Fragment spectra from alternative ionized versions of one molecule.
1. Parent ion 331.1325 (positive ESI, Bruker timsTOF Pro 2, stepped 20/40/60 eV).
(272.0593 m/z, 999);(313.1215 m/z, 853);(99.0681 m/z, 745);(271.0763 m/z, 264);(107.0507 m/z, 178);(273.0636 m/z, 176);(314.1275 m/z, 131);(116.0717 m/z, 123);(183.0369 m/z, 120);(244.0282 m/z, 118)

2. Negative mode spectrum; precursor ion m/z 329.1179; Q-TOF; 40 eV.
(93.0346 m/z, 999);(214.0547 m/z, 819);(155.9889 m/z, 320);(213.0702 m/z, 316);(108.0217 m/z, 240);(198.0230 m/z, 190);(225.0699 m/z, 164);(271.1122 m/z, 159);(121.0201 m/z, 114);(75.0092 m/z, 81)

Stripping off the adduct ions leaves 330.1252 from 331.1325 as [M+H]+; 330.1252 from 329.1179 as [M-H]-.
formula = C14H22N2O5S
fragments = from the [M+H]+ precursor, 313.1215 C14H21N2O4S+, 272.0593 C11H14NO5S+, 271.0763 C11H15N2O4S+, 107.0507 C7H7O+, 99.0681 C5H9NO+
name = N-(3-hydroxypropyl)-2-{4-[(propan-2-yl)sulfamoyl]phenoxy}acetamide
smiles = O(CC(=O)NCCCO)c1ccc(S(=O)(=O)NC(C)C)cc1
